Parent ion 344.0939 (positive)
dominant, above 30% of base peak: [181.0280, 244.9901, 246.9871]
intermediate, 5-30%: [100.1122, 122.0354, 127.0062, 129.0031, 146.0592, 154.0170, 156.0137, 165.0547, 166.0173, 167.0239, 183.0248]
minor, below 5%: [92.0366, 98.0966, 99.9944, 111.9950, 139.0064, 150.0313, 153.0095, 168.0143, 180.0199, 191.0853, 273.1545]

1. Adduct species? [M+H]+
2. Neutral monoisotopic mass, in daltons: 343.0870
3. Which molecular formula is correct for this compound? C13H18ClN5O2S
4. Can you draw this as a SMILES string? O=S(=O)(NCc1nnc2ccc(Cl)cn12)N1CCCCCC1
5. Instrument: Bruker timsTOF Pro 2
6. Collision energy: 40 eV
7. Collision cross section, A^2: 175.4
